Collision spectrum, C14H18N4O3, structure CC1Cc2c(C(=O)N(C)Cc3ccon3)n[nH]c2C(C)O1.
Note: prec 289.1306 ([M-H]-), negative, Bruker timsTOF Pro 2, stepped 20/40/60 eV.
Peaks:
strong (>30%): 68.0146 [C3H2NO-] 164.0828 [C8H10N3O-] 208.1093 [C10H14N3O2-] 289.1310 [C14H17N4O3-]
medium (5-30%): 107.0614 [C6H7N2-] 111.0562 [C5H7N2O-] 176.0819 [C9H10N3O-] 202.0989 [C11H12N3O-] 220.1096 [C11H14N3O2-] 245.1047 [C12H13N4O2-]
weak (<5%): 151.0887 [C8H11N2O-]
Ion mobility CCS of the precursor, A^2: 170.0
